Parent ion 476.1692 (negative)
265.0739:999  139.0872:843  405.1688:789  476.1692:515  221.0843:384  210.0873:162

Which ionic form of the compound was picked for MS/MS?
[M-H]-
What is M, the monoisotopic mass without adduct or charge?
477.1779
Anyone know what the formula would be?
C22H28ClN5O5
Q: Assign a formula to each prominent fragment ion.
405.1688 C20H26ClN4O3-; 221.0843 C12H14ClN2-; 139.0872 C7H11N2O-
What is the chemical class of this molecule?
Peptidomimetics / Hybrid peptides
Which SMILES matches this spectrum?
CC(C)(C)C(NC(=O)c1ccc(N)c(Cl)c1)C(=O)N1CCCC1C(=O)NC(C#N)CC(=O)O
Which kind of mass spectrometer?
Orbitrap ID-X
CE:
merged NCE 20/30/60
